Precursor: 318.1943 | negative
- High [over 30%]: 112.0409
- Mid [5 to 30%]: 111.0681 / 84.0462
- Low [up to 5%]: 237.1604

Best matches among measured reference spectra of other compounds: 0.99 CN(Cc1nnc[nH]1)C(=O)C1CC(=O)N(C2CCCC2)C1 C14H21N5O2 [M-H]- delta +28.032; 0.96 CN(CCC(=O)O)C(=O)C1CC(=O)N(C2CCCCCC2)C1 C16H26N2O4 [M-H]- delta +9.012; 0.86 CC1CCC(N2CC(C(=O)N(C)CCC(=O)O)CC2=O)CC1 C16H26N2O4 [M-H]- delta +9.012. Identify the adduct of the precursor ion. [M-H]-. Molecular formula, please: C16H25N5O2. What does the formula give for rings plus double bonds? 7. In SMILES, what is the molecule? CC1CCC(N2CC(C(=O)N(C)Cc3nnc[nH]3)CC2=O)CC1. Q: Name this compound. N-methyl-1-(4-methylcyclohexyl)-5-oxo-N-[(4H-1,2,4-triazol-3-yl)methyl]pyrrolidine-3-carboxamide. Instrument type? Bruker timsTOF Pro 2. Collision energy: 40 eV. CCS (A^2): 180.5.
